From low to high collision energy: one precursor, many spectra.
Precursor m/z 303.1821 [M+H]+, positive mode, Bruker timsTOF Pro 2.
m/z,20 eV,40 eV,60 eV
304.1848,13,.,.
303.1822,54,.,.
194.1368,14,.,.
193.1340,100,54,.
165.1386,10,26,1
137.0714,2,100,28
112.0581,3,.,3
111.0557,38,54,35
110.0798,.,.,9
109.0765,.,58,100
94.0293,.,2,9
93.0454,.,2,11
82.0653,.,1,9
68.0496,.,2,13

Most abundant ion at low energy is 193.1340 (C11H17N2O+); at high energy it is 109.0765 (C6H9N2+).
fragments	193.1340 C11H17N2O+, 165.1386 C10H17N2+, 137.0714 C7H9N2O+, 111.0557 C5H7N2O+, 109.0765 C6H9N2+, 93.0454 C5H5N2+, 68.0496 C4H6N+
formula	C16H22N4O2
name	2-[3,5-dimethyl-1-(2-methylpropyl)-1H-pyrazol-4-yl]-N-(3-hydroxypyridin-2-yl)acetamide
smiles	Cc1nn(CC(C)C)c(C)c1CC(=O)Nc1ncccc1O
